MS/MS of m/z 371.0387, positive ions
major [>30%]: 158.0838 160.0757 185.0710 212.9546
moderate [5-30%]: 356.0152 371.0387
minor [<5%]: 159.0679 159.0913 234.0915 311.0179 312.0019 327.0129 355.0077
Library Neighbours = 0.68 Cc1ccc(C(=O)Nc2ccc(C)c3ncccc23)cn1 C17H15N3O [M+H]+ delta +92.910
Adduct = [M+H]+
Formula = C18H15BrN2O2
Smiles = c1cc(OC)c(C(=O)Nc2cccc3nc(C)ccc23)cc1Br
Instrument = Orbitrap ID-X
Collision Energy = NCE 45%
